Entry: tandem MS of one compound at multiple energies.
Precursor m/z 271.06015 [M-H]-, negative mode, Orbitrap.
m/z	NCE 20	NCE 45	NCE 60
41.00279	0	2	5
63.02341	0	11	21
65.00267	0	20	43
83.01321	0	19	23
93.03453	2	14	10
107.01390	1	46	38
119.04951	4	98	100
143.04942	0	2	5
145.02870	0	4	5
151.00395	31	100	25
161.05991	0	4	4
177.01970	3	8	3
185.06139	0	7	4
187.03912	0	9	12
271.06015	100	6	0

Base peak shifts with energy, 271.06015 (C15H11O5-) first, then 119.04951 (C8H7O-) at the top of the ramp.
{"formula": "C15H12O5", "class": "Phenylpropanoids and polyketides > Linear 1,3-diarylpropanoids", "np_class": "Shikimates and Phenylpropanoids / Flavonoids", "name": "naringenin chalcone", "smiles": "O=C(C=Cc1ccc(O)cc1)c1c(O)cc(O)cc1O"}
